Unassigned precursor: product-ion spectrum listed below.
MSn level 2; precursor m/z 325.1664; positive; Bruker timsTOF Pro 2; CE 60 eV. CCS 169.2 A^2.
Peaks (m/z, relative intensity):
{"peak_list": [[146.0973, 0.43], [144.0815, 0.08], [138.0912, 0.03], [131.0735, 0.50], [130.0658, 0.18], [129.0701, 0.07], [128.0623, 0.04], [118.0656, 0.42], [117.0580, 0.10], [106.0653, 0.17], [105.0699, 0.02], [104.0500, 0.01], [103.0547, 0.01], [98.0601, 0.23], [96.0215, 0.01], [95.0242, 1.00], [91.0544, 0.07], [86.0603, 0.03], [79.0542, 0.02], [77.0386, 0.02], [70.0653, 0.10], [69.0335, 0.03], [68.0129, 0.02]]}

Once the [M+H]+ adduct is accounted for, M = 325.1664 - 1.0073 = 324.1591 Da.
There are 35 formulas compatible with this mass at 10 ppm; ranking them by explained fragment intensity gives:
C18H20N4O2 +1.5 ppm, 100%
C15H21FN4O3 -2.0 ppm, 100%
C16H25N2O3P -3.6 ppm, 100%
C17H25ClN2O2 -4.1 ppm, 100%
C11H17FN10O +6.3 ppm, 100%
Fragment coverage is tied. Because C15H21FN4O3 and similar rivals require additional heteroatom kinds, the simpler C18H20N4O2 is chosen (+1.5 ppm; RDBE 11).
Observed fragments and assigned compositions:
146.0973 C10H12N+, loss of C8H9N3O2
131.0735 C9H9N+, loss of C9H12N3O2
130.0658 C9H8N+, loss of C9H13N3O2
118.0656 C8H8N+, loss of C10H13N3O2
106.0653 C7H8N+, loss of C11H13N3O2
98.0601 C5H8NO+, loss of C13H13N3O
95.0242 C4H3N2O+, loss of C14H18N2O
The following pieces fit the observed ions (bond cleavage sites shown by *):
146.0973 *CCC1CN(*)c2ccccc21
131.0735 *CC1CN(*)c2ccccc21
130.0658 *CC1CN(*)c2ccccc21
118.0656 *C1CN(*)c2ccccc21
Output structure O=C1CCCN1CCC1CN(C(=O)c2cn[nH]c2)c2ccccc21, formula C18H20N4O2.
